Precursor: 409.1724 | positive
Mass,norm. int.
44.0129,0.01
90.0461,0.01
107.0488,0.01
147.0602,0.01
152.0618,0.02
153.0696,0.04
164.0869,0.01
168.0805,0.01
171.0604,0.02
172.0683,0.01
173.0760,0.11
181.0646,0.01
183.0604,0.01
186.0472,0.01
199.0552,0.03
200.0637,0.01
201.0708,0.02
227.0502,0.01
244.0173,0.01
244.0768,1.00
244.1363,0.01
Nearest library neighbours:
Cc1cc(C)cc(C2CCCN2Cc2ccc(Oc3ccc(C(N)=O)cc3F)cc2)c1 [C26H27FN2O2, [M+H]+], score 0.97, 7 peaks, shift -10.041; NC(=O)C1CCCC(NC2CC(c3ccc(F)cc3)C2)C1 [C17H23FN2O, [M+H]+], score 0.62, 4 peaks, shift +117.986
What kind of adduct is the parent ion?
[M+H]+
Neutral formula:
C24H22F2N2O2
Write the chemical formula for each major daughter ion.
244.0768 C14H11FNO2+; 199.0552 C13H8FO+; 173.0760 C12H10F+
Can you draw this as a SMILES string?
NC(=O)c1ccc(Oc2ccc(CN3CCCC3c3cccc(F)c3)cc2)c(F)c1
MS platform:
Orbitrap ID-X
Which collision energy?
NCE 60%
